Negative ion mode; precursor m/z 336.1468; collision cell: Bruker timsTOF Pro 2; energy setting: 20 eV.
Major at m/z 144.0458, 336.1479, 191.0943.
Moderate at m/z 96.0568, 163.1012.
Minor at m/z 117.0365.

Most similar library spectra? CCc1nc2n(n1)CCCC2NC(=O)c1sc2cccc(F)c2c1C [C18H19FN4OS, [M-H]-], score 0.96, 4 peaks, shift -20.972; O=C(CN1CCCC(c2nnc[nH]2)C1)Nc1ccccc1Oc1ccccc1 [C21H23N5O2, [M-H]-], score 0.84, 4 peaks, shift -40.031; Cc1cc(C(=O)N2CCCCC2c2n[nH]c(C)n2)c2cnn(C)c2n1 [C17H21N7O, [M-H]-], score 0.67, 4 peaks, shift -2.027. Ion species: [M-H]-. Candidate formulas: C18H19N5O2 (+0.6 ppm), C14H27NO6S (-5.4 ppm), C10H20FN7O5 (+9.1 ppm), C15H29ClNO3P (-9.7 ppm); 37 CHNOPSFCl formulas within 10 ppm. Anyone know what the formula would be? C18H19N5O2. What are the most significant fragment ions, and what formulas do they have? 191.0943 C9H11N4O-, 144.0458 C9H6NO-, 96.0568 C4H6N3-. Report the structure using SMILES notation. c1ccccc1-c1ncc(C(=O)NC2CCCn3nc(CC)nc32)o1.
